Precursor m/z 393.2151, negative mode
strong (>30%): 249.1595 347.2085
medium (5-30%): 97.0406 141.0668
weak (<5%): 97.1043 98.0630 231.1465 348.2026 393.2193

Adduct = [M+HCOO]-
Neutral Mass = 348.2161
Candidate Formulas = C18H28N4O3 (+2.2 ppm), C18H36O2S2 (+3.5 ppm), C12H29N8O2P (+5.1 ppm), C13H28F4N4O2 (+5.9 ppm), C23H28N2O (-9.4 ppm); 22 CHNOPSFCl formulas within 10 ppm
Formula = C18H28N4O3
Smiles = Cn1cc(OC2CN(CC(=O)NCCC3=CCCCC3)CC2O)cn1
Instrument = Bruker timsTOF Pro 2
Collision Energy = 20/40/60 eV combined
Ccs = 197.4
